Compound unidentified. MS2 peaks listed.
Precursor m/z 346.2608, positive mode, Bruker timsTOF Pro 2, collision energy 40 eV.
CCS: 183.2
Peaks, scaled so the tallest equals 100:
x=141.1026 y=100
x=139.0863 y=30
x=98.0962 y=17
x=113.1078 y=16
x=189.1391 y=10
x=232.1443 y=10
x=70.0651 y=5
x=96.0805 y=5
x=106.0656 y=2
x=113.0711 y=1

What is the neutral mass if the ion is [M+H]+? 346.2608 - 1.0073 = 345.2535 Da.
9 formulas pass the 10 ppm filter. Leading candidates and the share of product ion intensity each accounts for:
C16H32FN5O2 -1.4 ppm, 89%
C19H31N5O +1.9 ppm, 100%
C17H36N3O2P -2.9 ppm, 89%
C16H35N5OS -7.8 ppm, 89%
Note: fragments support C19H31N5O best. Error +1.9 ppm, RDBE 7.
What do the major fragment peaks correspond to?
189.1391 C12H17N2+, loss of C7H15N3O
141.1026 C7H13N2O+, loss of C12H19N3
139.0863 C7H11N2O+, loss of C12H21N3
113.1078 C6H13N2+, loss of C13H19N3O
98.0962 C6H12N+, loss of C13H20N4O
Note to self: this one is CN1CCC(NC(=O)NC2CCN(CCc3ccncc3)CC2)CC1, C19H31N5O.
